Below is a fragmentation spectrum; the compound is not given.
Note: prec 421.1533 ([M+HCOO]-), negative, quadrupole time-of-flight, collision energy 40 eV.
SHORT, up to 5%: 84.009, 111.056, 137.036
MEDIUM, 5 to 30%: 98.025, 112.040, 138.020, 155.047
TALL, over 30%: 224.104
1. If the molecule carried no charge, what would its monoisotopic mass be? 376.1547
2. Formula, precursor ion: C19H22FN4O6-
3. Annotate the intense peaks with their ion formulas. 224.104 C10H14N3O3-, 155.047 C6H7N2O3-, 138.020 C6H4NO3-, 112.040 C5H6NO2-, 111.056 C5H7N2O-, 98.025 C4H4NO2-, 84.009 C3H2NO2-
4. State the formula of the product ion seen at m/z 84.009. C3H2NO2-
5. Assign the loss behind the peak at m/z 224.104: C9H8FNO3
6. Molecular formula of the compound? C18H21FN4O4
7. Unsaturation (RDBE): 10
8. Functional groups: amide, imide, urea, benzene ring, piperazine, aryl fluoride
9. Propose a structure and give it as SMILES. O=C(CN1C(=O)CCC1=O)N1CCN(C(=O)NCc2ccc(F)cc2)CC1
